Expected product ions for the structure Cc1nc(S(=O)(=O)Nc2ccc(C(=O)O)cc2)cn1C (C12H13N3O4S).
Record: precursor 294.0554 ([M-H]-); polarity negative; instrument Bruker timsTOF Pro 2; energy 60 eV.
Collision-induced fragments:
strong (>30%): 91.0420
medium (5-30%): 90.0347 [C6H4N-] 92.0502 [C6H6N-] 93.0460 [C5H5N2-] 94.0521 95.0238 95.0610 [C5H7N2-] 117.0458 118.0668 130.0541 156.0553 170.0690 170.0731
weak (<5%): 131.0611 143.0635
